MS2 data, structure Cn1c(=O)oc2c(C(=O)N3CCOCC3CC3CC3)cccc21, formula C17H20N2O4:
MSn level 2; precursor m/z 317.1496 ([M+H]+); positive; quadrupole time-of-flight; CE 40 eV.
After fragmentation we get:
S (above 30% of base peak)	176.035 [C9H6NO3+]
M (5-30%)	120.045 [C7H6NO+], 148.040 [C8H6NO2+]
W (below 5%)	175.051 [C9H7N2O2+], 219.078 [C11H11N2O3+]
Collision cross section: 171.8
